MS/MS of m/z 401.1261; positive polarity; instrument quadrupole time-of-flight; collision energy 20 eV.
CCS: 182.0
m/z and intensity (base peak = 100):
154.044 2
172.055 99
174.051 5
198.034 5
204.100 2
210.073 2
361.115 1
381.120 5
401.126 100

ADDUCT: [M+H]+
NEUTRAL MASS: 400.1181
PRECURSOR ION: C17H20F3N4O2S+
FRAGMENTS: 381.120 C17H19F2N4O2S+
NEUTRAL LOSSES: FH (hydrogen fluoride) to 381.120
FORMULA: C17H19F3N4O2S
RDBE: 9
GROUPS: urea, benzene ring, trifluoromethyl
SMILES: CC(CNC(=O)Nc1nnc(C2CCCO2)s1)c1ccc(C(F)(F)F)cc1
